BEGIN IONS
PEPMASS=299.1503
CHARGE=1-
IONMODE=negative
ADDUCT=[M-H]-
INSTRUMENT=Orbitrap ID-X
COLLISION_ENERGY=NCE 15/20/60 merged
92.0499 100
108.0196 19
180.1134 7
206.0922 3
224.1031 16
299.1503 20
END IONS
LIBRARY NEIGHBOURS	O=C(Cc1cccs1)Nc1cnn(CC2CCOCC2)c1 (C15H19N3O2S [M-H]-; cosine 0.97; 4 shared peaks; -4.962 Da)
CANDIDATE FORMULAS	C11H21ClN8 (-0.6 ppm), C15H24O6 (+1.0 ppm), C8H24N6O4S (-1.3 ppm), C16H20N4O2 (-3.5 ppm); 15 CHNOPSFCl formulas within 5 ppm
FORMULA	C16H20N4O2
FRAGMENTS	206.0922 C10H12N3O2-; 180.1134 C9H14N3O-; 108.0196 C4H2N3O-; 92.0499 C6H6N-
SMILES	O=C(Nc1ccccc1)Nc1cnn(CC2CCOCC2)c1
